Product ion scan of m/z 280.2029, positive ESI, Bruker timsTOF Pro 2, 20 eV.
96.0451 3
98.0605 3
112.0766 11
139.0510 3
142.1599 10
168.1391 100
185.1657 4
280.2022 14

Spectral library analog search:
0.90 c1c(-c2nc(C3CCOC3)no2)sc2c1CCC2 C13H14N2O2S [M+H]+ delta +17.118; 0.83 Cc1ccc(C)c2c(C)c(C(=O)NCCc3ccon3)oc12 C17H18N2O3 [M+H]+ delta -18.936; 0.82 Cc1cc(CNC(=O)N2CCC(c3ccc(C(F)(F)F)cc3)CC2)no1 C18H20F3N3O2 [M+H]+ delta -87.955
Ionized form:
[M+H]+
Possible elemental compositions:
C12H26FN3O3 (-0.7 ppm), C15H25N3O2 (+3.4 ppm), C10H26ClN7 (+6.5 ppm); 9 CHNOPSFCl formulas within 10 ppm
What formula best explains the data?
C15H25N3O2
Give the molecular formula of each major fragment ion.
185.1657 C10H21N2O+, 168.1391 C10H18NO+, 142.1599 C9H20N+, 112.0766 C6H10NO+, 98.0605 C5H8NO+
Fragment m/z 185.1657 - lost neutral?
C5H5NO
Substructure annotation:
urea, piperidine
Annotated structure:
C1CCCN(C(=O)NCc2ncoc2C)C1CC(C)C
